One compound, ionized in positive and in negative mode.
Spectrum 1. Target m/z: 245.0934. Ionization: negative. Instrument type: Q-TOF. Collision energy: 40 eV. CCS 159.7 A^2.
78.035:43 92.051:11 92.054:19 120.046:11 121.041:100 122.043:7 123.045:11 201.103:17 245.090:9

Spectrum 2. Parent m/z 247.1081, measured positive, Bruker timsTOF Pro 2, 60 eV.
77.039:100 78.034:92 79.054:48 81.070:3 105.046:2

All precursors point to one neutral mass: 246.1007 from 245.0934 as [M-H]-, 246.1008 from 247.1081 as [M+H]+.
1. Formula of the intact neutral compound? C13H14N2O3
2. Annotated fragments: from the [M-H]- precursor, 201.103 C12H13N2O-; 123.045 C7H7O2-; 121.041 C6H5N2O-; 92.051 C6H6N-; 78.035 C5H4N-
3. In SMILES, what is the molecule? O=C(NC1CC(C(=O)O)C2CC12)c1ccccn1
